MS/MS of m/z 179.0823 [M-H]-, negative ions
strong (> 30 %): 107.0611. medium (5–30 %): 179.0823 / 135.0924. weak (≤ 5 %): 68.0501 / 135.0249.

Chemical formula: C9H12N2O2. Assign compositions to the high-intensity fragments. 135.0924 C8H11N2-, 107.0611 C6H7N2-. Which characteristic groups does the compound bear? carboxylic acid; pyrazole. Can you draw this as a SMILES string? CCn1nc(C2CC2)cc1C(=O)O. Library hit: 3-cyclopropyl-1-ethyl-1H-pyrazole-5-carboxylic acid. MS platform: Orbitrap ID-X. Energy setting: NCE 15%.
